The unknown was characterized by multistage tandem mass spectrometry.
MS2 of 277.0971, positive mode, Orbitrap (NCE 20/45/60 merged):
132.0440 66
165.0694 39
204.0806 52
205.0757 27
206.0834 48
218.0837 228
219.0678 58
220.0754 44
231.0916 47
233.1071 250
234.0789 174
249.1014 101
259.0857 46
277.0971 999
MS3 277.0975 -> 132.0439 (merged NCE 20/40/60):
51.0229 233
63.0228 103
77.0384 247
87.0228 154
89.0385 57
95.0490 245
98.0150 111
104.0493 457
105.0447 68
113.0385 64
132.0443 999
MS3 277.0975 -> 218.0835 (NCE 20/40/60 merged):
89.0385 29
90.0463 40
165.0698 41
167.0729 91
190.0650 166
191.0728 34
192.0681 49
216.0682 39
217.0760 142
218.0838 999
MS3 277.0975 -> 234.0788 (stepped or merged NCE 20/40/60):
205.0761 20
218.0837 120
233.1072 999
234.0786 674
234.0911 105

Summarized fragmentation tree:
C17H13N2O2+ -(C9H7NO)-> C8H6NO+
C17H13N2O2+ -(C2H3O2)-> C15H10N2+
C17H13N2O2+ -(C2H3O)-> C15H10N2O+
{"adduct": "[M+H]+", "formula": "C17H12N2O2", "smiles": "Cn1c(O)c(C2=c3ccccc3=NC2=O)c2ccccc21", "name": "Meisoindigo"}
